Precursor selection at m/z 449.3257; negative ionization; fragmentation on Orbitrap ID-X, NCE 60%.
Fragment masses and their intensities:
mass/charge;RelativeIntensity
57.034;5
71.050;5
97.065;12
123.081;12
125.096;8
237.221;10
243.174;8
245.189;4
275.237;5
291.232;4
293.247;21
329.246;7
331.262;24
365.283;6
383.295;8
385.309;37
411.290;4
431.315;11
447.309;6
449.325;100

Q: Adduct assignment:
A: [M-H]-
Q: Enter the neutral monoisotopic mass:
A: 450.3345
Q: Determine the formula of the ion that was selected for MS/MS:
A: C27H45O5-
Q: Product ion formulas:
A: 431.315 C27H43O4-; 385.309 C26H41O2-; 331.262 C22H35O2-; 293.247 C19H33O2-; 237.221 C16H29O-; 125.096 C8H13O-; 123.081 C8H11O-; 97.065 C6H9O-
Q: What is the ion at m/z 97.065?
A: C6H9O-
Q: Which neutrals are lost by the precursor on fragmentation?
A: H2O (water) to 431.315
Q: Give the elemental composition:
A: C27H46O5
Q: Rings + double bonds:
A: 5
Q: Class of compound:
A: Steroids and steroid derivatives / Bile acids, alcohols and derivatives
Q: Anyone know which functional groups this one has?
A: carboxylic acid; alcohol; steroid-type tetracycle
Q: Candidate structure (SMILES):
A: CCC1C(O)C2C(CC(O)C3(C)C(C(C)CC(C)C(=O)O)CCC23)C2(C)CCC(O)CC12
